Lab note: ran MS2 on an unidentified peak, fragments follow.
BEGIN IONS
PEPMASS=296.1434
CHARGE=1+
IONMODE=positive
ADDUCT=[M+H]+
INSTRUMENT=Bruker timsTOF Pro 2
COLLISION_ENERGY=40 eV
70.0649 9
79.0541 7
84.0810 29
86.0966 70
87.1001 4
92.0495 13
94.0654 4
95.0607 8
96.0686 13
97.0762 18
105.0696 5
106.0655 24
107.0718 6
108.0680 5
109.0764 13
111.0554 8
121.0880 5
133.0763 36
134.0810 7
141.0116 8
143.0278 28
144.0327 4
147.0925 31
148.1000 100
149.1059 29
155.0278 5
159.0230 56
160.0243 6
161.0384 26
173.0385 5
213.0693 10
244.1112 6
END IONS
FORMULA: C14H21N3O2S
NAME: 1-(but-2-yn-1-yl)-N-cyclopropyl-N-ethyl-3,5-dimethyl-1H-pyrazole-4-sulfonamide
SMILES: CC#CCn1nc(C)c(S(=O)(=O)N(CC)C2CC2)c1C
